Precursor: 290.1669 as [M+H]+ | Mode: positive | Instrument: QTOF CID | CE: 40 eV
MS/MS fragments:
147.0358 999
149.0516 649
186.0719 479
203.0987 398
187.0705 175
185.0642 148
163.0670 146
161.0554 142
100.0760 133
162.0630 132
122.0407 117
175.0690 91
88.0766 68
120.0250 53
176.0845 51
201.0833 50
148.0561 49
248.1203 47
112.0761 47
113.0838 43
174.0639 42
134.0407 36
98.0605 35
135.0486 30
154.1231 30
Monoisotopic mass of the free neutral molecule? 289.1590. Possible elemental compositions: C16H20FN3O (+2.0 ppm), C10H22F3N3O3 (-5.9 ppm), C9H17F2N9 (+7.4 ppm); 13 CHNOPSFCl formulas within 10 ppm. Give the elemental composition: C16H20FN3O. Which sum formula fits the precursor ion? C16H21FN3O+. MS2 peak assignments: 186.0719 C12H9FN+; 149.0516 C8H6FN2+; 147.0358 C8H4FN2+. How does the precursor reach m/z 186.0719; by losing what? C4H12N2O. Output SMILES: CC1CN(c2ccc(F)cc2C#N)CC1N1CCOCC1.
